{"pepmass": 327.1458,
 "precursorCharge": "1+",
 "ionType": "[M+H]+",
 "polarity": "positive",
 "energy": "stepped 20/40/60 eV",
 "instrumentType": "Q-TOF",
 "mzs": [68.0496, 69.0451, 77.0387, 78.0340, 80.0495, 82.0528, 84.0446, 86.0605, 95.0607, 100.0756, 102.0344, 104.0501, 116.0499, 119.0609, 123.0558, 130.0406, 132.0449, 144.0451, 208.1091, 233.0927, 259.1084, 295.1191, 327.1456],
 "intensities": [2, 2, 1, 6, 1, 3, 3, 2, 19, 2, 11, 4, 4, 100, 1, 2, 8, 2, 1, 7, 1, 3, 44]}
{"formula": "C17H18N4O3", "smiles": "COC1CC(c2ncc[nH]2)N(C(=O)COc2ccc(C#N)cc2)C1"}
